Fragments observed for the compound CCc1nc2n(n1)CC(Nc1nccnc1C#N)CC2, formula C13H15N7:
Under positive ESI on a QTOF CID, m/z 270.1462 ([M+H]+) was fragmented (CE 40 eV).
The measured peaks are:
(173.083;15) (C9H9N4+)
(159.067;52) (C8H7N4+)
(150.103;100) (C8H12N3+)
(148.088;13) (C8H10N3+)
(135.080;12) (C7H9N3+)
(133.051;19) (C6H5N4+)
(132.056;14) (C7H6N3+)
(124.088;26) (C6H10N3+)
(95.061;14) (C5H7N2+)
(78.034;13)
